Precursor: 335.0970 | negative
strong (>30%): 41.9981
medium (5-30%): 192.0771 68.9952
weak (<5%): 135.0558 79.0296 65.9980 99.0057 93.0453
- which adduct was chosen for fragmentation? [M-H]-
- what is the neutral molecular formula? C12H15F3N4O4
- Main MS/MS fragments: 192.0771 C9H10N3O2-, 79.0296 C4H3N2-, 68.9952 CF3-, 41.9981 CNO-
- Double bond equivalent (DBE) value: 6
- What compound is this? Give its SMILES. Cn1c(=O)cc(N2CCC(NC(=O)OCC(F)(F)F)C2)[nH]c1=O
- Instrument: Orbitrap ID-X
- CE: 60% (normalized)
